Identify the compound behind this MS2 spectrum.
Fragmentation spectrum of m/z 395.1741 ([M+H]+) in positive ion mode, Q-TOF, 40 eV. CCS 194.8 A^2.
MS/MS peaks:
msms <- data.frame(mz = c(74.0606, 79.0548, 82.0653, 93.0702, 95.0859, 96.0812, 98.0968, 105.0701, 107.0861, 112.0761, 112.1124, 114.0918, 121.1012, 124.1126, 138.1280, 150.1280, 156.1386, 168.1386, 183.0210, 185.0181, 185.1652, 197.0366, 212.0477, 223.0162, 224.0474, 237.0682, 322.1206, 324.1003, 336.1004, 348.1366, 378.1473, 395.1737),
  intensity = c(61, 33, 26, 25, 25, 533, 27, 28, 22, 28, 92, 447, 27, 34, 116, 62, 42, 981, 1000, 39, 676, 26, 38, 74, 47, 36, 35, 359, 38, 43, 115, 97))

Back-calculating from [M+H]+, 395.1741 - 1.0073 yields a neutral mass of 394.1668 Da.
Taking C20H27ClN2O4 from the 109 candidates at 10 ppm (+2.3 ppm error, RDBE 8).
Product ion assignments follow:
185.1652 C10H21N2O+, loss of C10H7ClO3
183.0210 C9H8ClO2+, loss of C11H20N2O2
168.1386 C10H18NO+, loss of C10H10ClNO3
114.0918 C6H12NO+, loss of C14H16ClNO3
96.0812 C6H10N+, loss of C14H18ClNO4
Likely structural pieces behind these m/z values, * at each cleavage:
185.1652 *N1CCC(C2CC(N)CCO2)CC1
183.0210 *Cc1cc(Cl)c2c(c1)OCCO2
114.0918 *C(*)C1CC(N)CCO1
Pretty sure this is NC1CCOC(C2CCN(C(=O)Cc3cc(Cl)c4c(c3)OCCO4)CC2)C1 - formula checks out as C20H27ClN2O4.
